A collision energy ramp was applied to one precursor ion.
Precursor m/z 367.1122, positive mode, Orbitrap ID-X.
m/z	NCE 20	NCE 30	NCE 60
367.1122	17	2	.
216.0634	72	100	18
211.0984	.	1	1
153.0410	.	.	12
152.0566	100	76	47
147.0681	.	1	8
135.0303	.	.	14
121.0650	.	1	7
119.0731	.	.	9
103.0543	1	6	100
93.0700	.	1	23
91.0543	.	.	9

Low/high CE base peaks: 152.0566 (C5H6N5O+) / 103.0543 (C8H7+).
ADDUCT: [M+H]+
FRAGMENTS: 216.0634 C10H9F3NO+; 152.0566 C5H6N5O+; 135.0303 C5H3N4O+; 103.0543 C8H7+; 93.0700 C7H9+
FORMULA: C15H13F3N6O2
SMILES: Nc1nc(OCc2ccc(CNC(=O)C(F)(F)F)cc2)c2[nH]cnc2n1
